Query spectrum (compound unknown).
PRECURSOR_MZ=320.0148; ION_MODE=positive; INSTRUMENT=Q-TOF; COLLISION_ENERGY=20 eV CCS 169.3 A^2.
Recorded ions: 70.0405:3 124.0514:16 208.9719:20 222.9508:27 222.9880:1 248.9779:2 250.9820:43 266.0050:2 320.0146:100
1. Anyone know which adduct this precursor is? [M+H]+
2. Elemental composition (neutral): C12H10BrN5O
3. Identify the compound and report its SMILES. Brc1cccc(-c2noc(CCn3cncn3)n2)c1
4. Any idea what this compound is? 3-(3-bromophenyl)-5-[2-(1H-1,2,4-triazol-1-yl)ethyl]-1,2,4-oxadiazole
